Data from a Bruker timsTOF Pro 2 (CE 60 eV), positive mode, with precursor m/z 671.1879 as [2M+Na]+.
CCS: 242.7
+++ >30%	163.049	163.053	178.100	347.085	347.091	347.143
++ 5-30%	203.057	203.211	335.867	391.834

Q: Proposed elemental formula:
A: C14H17ClN4O3
Q: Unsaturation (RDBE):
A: 8
Q: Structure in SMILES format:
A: CCOC(=O)c1cn(CCNC(=O)c2cc(Cl)cn2C)cn1
Q: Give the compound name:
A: ethyl 1-{2-[(4-chloro-1-methyl-1H-pyrrol-2-yl)formamido]ethyl}-1H-imidazole-4-carboxylate
